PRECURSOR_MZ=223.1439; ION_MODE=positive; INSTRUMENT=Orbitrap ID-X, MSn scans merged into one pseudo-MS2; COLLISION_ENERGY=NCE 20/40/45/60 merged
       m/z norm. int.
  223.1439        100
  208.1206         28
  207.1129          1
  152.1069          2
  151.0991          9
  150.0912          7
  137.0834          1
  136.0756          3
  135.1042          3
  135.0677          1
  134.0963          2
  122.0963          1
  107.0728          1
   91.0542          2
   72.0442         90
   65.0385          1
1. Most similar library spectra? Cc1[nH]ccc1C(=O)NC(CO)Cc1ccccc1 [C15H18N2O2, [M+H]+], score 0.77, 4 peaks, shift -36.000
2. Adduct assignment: [M]+
3. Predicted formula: C12H19N2O2+
4. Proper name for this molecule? Neostigmine
5. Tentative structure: CN(C)C(=O)Oc1cccc([N+](C)(C)C)c1
